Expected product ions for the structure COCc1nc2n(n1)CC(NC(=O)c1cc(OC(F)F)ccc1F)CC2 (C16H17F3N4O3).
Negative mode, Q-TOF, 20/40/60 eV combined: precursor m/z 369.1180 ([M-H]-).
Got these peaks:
n	m/z (Th)	Rel. Int.
1	73.009	0.05
2	93.015	0.53
3	113.021	0.39
4	161.022	0.97
5	164.083	0.11
6	207.089	0.47
7	369.118	1.00
CCS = 188.9
